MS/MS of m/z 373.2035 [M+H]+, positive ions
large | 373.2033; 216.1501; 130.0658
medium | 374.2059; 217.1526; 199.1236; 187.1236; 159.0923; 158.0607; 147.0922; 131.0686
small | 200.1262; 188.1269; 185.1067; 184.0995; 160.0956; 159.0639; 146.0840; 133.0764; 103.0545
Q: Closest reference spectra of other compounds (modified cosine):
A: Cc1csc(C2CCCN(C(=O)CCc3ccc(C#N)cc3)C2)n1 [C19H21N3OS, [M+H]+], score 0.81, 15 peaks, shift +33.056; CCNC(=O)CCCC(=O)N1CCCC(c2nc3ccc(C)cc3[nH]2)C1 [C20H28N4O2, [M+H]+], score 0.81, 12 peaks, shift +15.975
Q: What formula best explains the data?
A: C23H24N4O
Q: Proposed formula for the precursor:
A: C23H25N4O+
Q: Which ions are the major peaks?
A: 216.1501 C13H18N3+; 187.1236 C12H15N2+; 159.0923 C10H11N2+; 158.0607 C10H8NO+; 130.0658 C9H8N+
Q: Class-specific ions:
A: 130.0658 = indolylmethyl (quinolinium)
Q: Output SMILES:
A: Cc1ccc2[nH]c(C3CCCN(C(=O)Cc4c[nH]c5ccccc45)C3)nc2c1
Q: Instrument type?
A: Bruker timsTOF Pro 2
Q: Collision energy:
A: stepped 20/40/60 eV
Q: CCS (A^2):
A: 184.4
